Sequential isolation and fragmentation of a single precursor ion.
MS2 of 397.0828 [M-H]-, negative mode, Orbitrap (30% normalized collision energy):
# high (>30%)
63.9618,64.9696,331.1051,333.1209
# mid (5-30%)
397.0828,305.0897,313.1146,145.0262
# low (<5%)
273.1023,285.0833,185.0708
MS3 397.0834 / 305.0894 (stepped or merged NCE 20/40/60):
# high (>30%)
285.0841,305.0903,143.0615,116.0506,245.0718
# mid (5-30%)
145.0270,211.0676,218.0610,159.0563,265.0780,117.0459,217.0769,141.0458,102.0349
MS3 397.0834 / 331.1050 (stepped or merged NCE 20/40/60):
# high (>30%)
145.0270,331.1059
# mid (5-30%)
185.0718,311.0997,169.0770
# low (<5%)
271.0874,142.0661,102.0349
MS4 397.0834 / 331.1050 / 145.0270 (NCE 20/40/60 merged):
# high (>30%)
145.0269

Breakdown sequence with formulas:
C18H16F3N2O3S-, minus C2H4O2S gives C16H12F3N2O-
C18H16F3N2O3S-, minus H2O2S gives C18H14F3N2O-, minus C11H10N2O gives C7H4F3-
Deduce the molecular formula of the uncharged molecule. C18H17F3N2O3S
Candidate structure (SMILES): O=C(Nc1ccc(N2CCCCS2(=O)=O)cc1)c1ccccc1C(F)(F)F
